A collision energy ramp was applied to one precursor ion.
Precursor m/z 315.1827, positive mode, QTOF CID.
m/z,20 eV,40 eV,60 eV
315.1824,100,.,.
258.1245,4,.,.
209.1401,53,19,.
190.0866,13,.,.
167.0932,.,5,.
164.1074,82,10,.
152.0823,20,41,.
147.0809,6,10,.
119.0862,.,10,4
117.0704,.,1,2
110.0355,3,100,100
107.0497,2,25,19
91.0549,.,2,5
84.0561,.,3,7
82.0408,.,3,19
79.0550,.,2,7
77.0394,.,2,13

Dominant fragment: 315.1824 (C17H23N4O2+) at low energy, 110.0355 (C4H4N3O+) at high energy.
Adduct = [M+H]+
Fragments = 209.1401 C10H17N4O+, 190.0866 C11H12NO2+, 164.1074 C10H14NO+, 152.0823 C7H10N3O+, 119.0862 C9H11+, 110.0355 C4H4N3O+, 107.0497 C7H7O+, 82.0408 C3H4N3+
Formula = C17H22N4O2
Smiles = c1cn(C(C)C)nc1NC(=O)N1Cc2ccccc2OC(C)C1
